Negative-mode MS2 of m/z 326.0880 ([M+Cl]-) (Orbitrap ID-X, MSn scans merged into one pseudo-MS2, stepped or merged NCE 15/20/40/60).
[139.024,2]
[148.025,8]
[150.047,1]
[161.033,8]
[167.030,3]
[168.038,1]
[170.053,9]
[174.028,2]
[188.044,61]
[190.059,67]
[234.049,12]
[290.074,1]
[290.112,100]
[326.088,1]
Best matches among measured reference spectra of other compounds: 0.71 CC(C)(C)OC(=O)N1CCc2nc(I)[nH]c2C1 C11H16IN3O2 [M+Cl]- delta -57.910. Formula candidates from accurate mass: C15H15F2N3O (+1.0 ppm), C9H17N5O6 (+2.5 ppm), C12H16F3N3O2 (-3.0 ppm), C7H19F2N5O3S (+3.2 ppm), C13H20F2NO2P (-4.7 ppm); 11 CHNOPSFCl formulas within 5 ppm. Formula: C12H16F3N3O2. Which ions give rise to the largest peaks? 290.112 C12H15F3N3O2-, 234.049 C8H7F3N3O2-, 190.059 C7H7F3N3-, 188.044 C7H5F3N3-, 170.053 C7H6F2N3-, 161.033 C6H4F3N2-, 148.025 C5H3F3N2-. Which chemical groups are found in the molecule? carbamate, pyrazole, trifluoromethyl. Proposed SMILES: CC(C)(C)OC(=O)N1CCc2c(C(F)(F)F)n[nH]c2C1.
